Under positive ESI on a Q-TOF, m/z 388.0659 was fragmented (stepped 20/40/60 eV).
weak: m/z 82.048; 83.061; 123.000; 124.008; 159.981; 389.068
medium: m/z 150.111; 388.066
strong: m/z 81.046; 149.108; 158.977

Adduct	[M+H]+
Neutral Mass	387.0575
Fragments	158.977 C7H5Cl2+; 149.108 C9H13N2+; 81.046 C4H5N2+
Formula	C16H19Cl2N3O2S
Rdbe	8
Smiles	O=S(=O)(Cc1c(Cl)cccc1Cl)NCc1ccn(C2CCCC2)n1
